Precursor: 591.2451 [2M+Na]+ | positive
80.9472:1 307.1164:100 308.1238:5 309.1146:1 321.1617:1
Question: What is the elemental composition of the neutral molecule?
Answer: C15H16N4O2
Question: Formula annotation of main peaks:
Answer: 307.1164 C15H16N4NaO2+
Question: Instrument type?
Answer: Bruker timsTOF Pro 2
Question: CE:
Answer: 60 eV
Question: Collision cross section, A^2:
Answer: 246.9
